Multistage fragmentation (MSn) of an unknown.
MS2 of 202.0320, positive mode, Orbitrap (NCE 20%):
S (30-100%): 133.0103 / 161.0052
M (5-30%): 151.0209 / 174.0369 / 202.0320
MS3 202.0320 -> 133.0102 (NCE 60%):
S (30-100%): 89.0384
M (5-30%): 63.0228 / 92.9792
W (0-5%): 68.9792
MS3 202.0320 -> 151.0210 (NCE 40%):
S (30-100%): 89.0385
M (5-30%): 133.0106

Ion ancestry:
C11H8NOS+ -(C3HN)-> C8H7OS+
1. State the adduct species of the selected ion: [M+H-H2O]+
2. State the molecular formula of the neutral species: C11H9NO2S
3. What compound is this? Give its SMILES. Cc1nc(C(=O)O)c(-c2ccccc2)s1
